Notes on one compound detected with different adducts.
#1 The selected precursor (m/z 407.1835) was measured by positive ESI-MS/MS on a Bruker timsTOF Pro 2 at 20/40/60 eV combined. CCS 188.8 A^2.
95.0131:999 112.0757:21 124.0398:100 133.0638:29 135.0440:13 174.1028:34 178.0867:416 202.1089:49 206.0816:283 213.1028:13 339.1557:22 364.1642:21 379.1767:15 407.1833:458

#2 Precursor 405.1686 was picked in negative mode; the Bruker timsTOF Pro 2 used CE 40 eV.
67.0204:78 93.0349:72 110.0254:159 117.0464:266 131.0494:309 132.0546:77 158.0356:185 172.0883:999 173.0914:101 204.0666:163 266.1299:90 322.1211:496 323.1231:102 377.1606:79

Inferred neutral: 406.1762 from 407.1835 as [M+H]+, 406.1759 from 405.1686 as [M-H]-
Formula: C21H22N6O3
Fragments: from the [M+H]+ precursor, 206.0816 C11H12NO3+; 202.1089 C10H12N5+; 178.0867 C10H12NO2+; 124.0398 C6H6NO2+; 95.0131 C5H3O2+
Smiles: O=C(Nc1cccc(-c2nnnn2C2CC2)c1)C1CCN(C(=O)c2ccco2)CC1
